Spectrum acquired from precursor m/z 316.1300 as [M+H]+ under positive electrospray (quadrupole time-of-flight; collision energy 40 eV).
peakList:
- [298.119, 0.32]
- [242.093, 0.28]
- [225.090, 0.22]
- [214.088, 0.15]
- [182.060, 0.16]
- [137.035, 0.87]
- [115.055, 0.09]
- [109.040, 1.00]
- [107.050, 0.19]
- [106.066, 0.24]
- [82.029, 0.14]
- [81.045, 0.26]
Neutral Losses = H2O (water) to 298.119
Formula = C16H17N3O4
Groups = carboxylic acid; amide; methoxy; benzene ring
Smiles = COc1ccc(C(=O)Nc2ccc(CC(C)C(=O)O)cc2)nn1
